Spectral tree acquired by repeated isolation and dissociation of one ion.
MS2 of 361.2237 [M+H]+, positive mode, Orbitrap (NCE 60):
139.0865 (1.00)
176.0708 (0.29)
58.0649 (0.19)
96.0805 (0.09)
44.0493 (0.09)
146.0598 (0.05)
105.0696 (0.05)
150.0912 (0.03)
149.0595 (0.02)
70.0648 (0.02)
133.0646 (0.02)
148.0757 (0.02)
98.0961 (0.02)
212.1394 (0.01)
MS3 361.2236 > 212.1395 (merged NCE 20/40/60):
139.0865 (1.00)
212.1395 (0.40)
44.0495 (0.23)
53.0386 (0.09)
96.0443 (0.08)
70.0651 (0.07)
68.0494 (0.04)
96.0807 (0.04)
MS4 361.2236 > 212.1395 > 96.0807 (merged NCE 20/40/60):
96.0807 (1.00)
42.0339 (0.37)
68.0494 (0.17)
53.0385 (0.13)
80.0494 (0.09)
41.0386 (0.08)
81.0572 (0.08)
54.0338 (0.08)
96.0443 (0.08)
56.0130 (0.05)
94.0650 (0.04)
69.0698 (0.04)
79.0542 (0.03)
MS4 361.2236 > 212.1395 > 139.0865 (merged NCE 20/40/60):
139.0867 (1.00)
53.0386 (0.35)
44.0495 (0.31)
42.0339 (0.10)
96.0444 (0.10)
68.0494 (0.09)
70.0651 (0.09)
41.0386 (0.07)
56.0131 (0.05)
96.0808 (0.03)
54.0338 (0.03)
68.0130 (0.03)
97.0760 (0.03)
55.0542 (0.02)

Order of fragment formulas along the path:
C19H29N4O3+ -(C9H11NO)-> C10H18N3O2+ -(C4H8N2O2)-> C6H10N+
C19H29N4O3+ -(C9H11NO)-> C10H18N3O2+ -(C3H7NO)-> C7H11N2O+
FORMULA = C19H28N4O3
SMILES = COc1cccc2c1CN(C(=O)NC1CCN(CC(=O)N(C)C)CC1)C2
